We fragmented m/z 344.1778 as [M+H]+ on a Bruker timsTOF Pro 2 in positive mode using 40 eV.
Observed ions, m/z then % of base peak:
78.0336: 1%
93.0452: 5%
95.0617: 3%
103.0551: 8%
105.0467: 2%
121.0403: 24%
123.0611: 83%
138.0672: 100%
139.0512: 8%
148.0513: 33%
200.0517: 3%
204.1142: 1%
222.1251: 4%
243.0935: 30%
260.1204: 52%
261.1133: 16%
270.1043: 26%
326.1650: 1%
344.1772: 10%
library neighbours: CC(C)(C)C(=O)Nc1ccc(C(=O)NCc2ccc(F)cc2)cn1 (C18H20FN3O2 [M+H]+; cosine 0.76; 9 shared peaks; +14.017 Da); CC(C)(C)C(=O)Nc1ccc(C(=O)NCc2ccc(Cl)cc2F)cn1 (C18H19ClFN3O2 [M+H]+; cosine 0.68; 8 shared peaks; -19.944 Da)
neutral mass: 343.1696
candidate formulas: C19H22FN3O2 (+2.7 ppm), C14H31ClNO4P (+7.6 ppm), C24H22FN (-9.0 ppm); 44 CHNOPSFCl formulas within 10 ppm
formula: C19H22FN3O2
smiles: CC(NC(=O)c1ccc(NC(=O)C(C)(C)C)nc1)c1ccc(F)cc1
name: 6-(2,2-dimethylpropanamido)-N-[(1R)-1-(4-fluorophenyl)ethyl]pyridine-3-carboxamide
